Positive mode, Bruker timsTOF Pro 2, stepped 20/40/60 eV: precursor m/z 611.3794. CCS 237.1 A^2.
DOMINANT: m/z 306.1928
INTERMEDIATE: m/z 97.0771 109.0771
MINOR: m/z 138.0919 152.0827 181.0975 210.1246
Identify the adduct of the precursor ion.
[2M+H]+
Anyone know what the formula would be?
C15H23N5O2
Top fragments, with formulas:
306.1928 C15H24N5O2+, 152.0827 C7H10N3O+, 138.0919 C8H12NO+, 109.0771 C6H9N2+, 97.0771 C5H9N2+
Give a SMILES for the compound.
CCC(NC(=O)NCc1c(C)n[nH]c1C)c1c(C)noc1C
Annotated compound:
1-[1-(3,5-dimethyl-1,2-oxazol-4-yl)propyl]-3-[(3,5-dimethyl-1H-pyrazol-4-yl)methyl]urea
